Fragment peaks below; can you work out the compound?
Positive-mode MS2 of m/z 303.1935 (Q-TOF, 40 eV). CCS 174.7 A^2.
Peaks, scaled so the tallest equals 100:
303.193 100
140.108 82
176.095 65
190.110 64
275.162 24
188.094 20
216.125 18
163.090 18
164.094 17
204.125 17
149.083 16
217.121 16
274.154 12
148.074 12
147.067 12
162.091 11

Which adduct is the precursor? [M+H]+
Monoisotopic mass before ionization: 302.1855
Major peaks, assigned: 275.162 C13H19N6O+, 216.125 C11H14N5+, 204.125 C10H14N5+, 190.110 C9H12N5+, 188.094 C9H10N5+, 176.095 C8H10N5+, 164.094 C7H10N5+, 140.108 C8H14NO+
Neutral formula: C15H22N6O
Annotation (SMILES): CCC1C(=O)N(CC)CCN1c1nc(C)nc2c1cnn2C
So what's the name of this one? 4-{1,6-dimethyl-1H-pyrazolo[3,4-d]pyrimidin-4-yl}-1,3-diethylpiperazin-2-one
